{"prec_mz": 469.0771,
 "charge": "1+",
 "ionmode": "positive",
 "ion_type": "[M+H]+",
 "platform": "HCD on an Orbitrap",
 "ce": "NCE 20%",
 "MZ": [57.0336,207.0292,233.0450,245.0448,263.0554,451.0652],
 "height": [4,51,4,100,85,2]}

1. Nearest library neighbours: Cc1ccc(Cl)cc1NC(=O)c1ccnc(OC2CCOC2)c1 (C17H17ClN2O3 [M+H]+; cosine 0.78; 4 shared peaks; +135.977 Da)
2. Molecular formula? C23H16O11
3. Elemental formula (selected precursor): C23H17O11+
4. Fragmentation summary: 263.0554 C13H11O6+; 245.0448 C13H9O5+; 233.0450 C12H9O5+; 207.0292 C10H7O5+; 57.0336 C3H5O+
5. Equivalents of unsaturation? 16
6. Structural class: Benzopyrans / 1-benzopyrans
7. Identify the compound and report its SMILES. O=C(O)c1cc(=O)c2c(OCC(O)COc3cccc4oc(C(=O)O)cc(=O)c34)cccc2o1
8. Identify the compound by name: cromolyn
